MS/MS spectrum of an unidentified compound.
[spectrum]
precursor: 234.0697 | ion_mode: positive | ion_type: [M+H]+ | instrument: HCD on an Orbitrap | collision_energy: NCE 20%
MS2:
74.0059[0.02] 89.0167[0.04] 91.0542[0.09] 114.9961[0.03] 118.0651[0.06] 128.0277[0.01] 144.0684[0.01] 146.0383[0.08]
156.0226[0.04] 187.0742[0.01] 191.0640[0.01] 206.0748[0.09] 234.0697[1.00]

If [M+H]+ is correct, the neutral compound is 234.0697 - 1.0073 = 233.0624 Da.
Q: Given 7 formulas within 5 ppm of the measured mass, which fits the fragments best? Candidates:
C5H10F3N3O4 +0.4 ppm, 50%
C11H11N3OS +0.6 ppm, 100%
C6H14F2NO4P -1.8 ppm, 50%
C10H13ClFNO2 +2.3 ppm, 53%
C8H12FN3O2S -4.3 ppm, 75%
Selected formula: C11H11N3OS (error +0.6 ppm, RDBE 8).
My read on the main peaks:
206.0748 C10H12N3S+, loss of carbon monoxide (CO)
156.0226 C5H6N3OS+, loss of benzene (C6H6)
91.0542 C7H7+, loss of C4H5N3OS; benzyl/tropylium
This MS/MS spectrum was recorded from S(C)c1nc(=O)c(Cc2ccccc2)n[nH]1, which has the formula C11H11N3OS.
Isomeric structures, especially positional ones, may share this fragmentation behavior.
